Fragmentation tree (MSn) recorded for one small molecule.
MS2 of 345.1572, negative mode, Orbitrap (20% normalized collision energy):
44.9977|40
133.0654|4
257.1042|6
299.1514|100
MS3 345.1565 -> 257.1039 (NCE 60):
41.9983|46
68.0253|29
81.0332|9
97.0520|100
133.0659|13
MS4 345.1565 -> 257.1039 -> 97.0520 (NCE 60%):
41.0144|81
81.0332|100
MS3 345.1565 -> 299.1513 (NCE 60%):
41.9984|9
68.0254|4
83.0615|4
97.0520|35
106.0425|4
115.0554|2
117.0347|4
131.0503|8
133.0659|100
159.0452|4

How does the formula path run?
C17H21N4O4- -(C4H8O2)-> C13H13N4O2- -(C10H8O2)-> C3H5N4-
C17H21N4O4- -(CH2O2)-> C16H19N4O2-
adduct: [M+HCOO]-
formula: C16H20N4O2
smiles: CC(C)n1cnnc1CNC(=O)C1CCOc2ccccc21
